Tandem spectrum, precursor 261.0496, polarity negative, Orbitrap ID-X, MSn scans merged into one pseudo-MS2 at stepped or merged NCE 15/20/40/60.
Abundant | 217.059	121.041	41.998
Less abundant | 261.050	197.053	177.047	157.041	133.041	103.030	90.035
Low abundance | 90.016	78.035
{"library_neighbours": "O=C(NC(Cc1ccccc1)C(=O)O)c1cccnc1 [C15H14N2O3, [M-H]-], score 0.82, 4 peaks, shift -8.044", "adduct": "[M-H]-", "formula": "C10H9F3N2O3", "fragments": "217.059 C9H8F3N2O-, 197.053 C9H7F2N2O-, 177.047 C9H6FN2O-, 157.041 C9H5N2O-, 133.041 C7H5N2O-, 121.041 C6H5N2O-, 90.035 C6H4N-, 41.998 CNO-", "neutral_losses": "CO2 (carbon dioxide) to 217.059", "diagnostic_ions": "41.998 = cyanate", "rdbe": "6", "smiles": "O=C(O)c1cccc(C(=O)NCCC(F)(F)F)n1"}
